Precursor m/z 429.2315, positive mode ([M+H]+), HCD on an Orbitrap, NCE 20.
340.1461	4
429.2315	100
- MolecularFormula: C23H32N4O2S
- Which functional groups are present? amide, methoxy, benzene ring, piperidine
- What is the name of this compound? N-(3-METHOXYPROPYL)-1-(6-{[4-(PROPAN-2-YL)PHENYL]SULFANYL}PYRIDAZIN-3-YL)PIPERIDINE-4-CARBOXAMIDE
- Best-matching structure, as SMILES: COCCCNC(=O)C1CCN(c2ccc(Sc3ccc(C(C)C)cc3)nn2)CC1
